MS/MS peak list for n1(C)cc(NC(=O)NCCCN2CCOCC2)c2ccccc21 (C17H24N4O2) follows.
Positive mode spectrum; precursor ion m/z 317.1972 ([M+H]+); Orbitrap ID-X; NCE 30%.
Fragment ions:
112.1118[7%] <C7H14N+>
128.1068[2%] <C7H14NO+>
145.1332[10%] <C7H17N2O+>
147.0914[53%] <C9H11N2+>
171.1126[100%] <C8H15N2O2+>
173.0708[5%] <C10H9N2O+>
230.1286[44%] <C13H16N3O+>
317.1968[29%] <C17H25N4O2+>
